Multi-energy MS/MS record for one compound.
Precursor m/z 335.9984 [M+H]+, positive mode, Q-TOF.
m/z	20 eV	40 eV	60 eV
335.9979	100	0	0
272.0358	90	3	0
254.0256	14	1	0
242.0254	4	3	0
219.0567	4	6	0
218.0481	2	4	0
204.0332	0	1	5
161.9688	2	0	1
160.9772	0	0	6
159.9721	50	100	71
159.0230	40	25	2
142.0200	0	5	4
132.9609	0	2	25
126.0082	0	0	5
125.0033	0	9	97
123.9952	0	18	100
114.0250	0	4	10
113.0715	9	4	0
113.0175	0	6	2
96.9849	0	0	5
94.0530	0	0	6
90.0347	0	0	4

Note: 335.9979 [C11H12Cl2N3O3S+] is the top peak at low CE, replaced by 123.9952 [C6H3ClN+] once the energy is high.
FRAGMENTS: 159.9721 C6H4Cl2N+; 159.0230 C5H7N2O2S+; 123.9952 C6H3ClN+
FORMULA: C11H11Cl2N3O3S
SMILES: Cn1c(CO)cnc1S(=O)(=O)Cc1ncc(Cl)cc1Cl
